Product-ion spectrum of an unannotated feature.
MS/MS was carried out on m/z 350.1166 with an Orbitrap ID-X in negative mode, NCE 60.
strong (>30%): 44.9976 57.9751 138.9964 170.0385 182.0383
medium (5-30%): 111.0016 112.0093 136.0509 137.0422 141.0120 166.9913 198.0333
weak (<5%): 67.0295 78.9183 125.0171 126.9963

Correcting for [M+HCOO]-, the parent compound comes out at 350.1166 - 44.9982 = 305.1184 Da.
Formula: C15H19N3O2S, -4.6 ppm, RDBE 8 (one of 19 candidates at 5 ppm).
Product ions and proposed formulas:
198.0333 C7H8N3O2S-, loss of C9H12O2
182.0383 C7H8N3OS-, loss of C9H12O3
170.0385 C6H8N3OS-, loss of C10H12O3
138.9964 C5H3N2OS-, loss of C11H17NO3
137.0422 C8H9S-, loss of C8H11N3O4
These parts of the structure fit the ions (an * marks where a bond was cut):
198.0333 *Sc1ncc(CO)n1CC(=O)NC
170.0385 *Sc1ncc(*)n1CC(=O)NC
137.0422 *SCc1ccccc1C
Answer: C15H19N3O2S, C(Sc1ncc(CO)n1CC(=O)NC)c1ccccc1C
